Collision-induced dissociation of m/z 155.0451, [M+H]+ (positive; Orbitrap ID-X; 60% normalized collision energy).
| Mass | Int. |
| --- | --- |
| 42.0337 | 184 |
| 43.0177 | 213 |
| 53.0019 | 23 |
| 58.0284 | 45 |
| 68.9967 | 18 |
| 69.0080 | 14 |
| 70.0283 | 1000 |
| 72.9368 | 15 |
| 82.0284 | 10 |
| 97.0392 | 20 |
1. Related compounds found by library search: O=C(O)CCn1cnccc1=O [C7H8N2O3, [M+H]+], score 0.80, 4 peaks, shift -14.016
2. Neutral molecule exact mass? 154.0378
3. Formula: C6H6N2O3
4. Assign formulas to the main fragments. 43.0177 C2H3O+
5. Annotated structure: O=c1ccncn1CC(=O)O
